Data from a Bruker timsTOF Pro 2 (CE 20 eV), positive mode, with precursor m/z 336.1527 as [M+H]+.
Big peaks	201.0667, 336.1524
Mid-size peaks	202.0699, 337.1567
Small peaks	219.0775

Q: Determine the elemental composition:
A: C17H19F2N3O2
Q: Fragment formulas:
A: 201.0667 C11H9N2O2+
Q: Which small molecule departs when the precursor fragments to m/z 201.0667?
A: C6H11F2N
Q: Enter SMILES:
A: Cc1ccc(-n2[nH]c(C(=O)N3CCCCC3C(F)F)cc2=O)cc1
